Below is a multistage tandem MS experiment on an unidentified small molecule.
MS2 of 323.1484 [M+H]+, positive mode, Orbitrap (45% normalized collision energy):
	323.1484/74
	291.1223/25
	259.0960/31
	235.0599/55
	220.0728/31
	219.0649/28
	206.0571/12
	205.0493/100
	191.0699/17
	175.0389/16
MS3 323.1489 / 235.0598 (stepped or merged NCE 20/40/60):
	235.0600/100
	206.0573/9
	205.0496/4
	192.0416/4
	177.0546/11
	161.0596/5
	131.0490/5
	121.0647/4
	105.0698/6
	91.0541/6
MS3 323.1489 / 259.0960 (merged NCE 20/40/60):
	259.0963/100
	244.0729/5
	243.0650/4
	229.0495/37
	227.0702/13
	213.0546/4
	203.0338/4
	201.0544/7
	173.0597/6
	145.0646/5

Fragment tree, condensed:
C17H23O6+, minus C5H12O gives C12H11O5+
C17H23O6+, minus C2H8O2 gives C15H15O4+
Assigned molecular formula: C17H22O6
Where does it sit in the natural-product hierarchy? Shikimates and Phenylpropanoids; Coumarins
Annotated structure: COc1cc2oc(=O)ccc2c(OC)c1CC(O)C(C)(C)OC
What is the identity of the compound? 6-[(2S)-2-hydroxy-3-methoxy-3-methylbutyl]-5,7-dimethoxychromen-2-one
